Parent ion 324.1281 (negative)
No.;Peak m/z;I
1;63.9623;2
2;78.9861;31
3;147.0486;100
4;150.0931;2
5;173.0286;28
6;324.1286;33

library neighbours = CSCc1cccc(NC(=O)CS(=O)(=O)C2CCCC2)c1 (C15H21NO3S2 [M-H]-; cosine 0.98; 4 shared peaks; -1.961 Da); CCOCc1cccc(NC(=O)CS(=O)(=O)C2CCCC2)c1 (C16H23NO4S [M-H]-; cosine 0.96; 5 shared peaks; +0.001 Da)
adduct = [M-H]-
neutral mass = 325.1348
formula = C16H23NO4S
groups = amide, sulfone, methoxy, benzene ring
smiles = COC(C)c1cccc(NC(=O)CS(=O)(=O)C2CCCC2)c1
name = 2-(cyclopentanesulfonyl)-N-[3-(1-methoxyethyl)phenyl]acetamide
instrument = Bruker timsTOF Pro 2
collision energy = 20 eV
ccs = 181.9
